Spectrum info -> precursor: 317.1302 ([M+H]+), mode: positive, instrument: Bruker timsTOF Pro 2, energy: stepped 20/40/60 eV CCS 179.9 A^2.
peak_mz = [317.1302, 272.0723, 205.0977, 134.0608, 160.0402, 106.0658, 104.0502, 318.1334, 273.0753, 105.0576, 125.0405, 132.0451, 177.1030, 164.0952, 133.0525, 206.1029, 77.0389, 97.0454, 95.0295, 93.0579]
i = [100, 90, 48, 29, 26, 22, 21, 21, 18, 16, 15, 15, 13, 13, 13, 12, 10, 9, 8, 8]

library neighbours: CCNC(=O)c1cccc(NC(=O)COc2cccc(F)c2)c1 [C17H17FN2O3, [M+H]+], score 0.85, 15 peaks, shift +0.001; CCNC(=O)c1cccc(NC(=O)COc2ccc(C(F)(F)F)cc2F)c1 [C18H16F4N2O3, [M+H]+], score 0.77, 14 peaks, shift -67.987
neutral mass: 316.1223
formula: C17H17FN2O3
fragments: 272.0723 C15H11FNO3+, 205.0977 C11H13N2O2+, 133.0525 C8H7NO+, 125.0405 C7H6FO+, 105.0576 C7H7N+, 97.0454 C6H6F+, 95.0295 C6H4F+, 77.0389 C6H5+
neutral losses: C2H7N (dimethylamine or ethylamine) to 272.0723
groups: amide, benzene ring, aryl fluoride
smiles: c1cccc(F)c1OCC(=O)Nc1cccc(C(=O)NCC)c1
